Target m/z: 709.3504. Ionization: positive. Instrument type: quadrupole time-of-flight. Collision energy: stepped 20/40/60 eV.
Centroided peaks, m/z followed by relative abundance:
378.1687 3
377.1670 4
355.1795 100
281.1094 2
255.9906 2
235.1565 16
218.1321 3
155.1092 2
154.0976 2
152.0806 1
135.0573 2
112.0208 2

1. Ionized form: [2M+H]+
2. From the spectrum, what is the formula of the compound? C16H26N4O3S
3. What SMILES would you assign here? CCc1ncncc1C(=O)NC1CCN(S(=O)(=O)C(C)(C)C)CC1
